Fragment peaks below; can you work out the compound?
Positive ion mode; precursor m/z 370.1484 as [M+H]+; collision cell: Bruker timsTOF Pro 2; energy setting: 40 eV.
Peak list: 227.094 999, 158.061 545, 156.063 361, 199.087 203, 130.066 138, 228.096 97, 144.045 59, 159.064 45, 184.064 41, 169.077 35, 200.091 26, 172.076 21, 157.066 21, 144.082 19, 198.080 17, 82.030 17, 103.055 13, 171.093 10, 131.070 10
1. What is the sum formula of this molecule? C19H17F2N5O
2. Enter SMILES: Cc1ccc2c(c1)c(=O)n(C)c1nnc(CN(C)c3c(F)cccc3F)n21
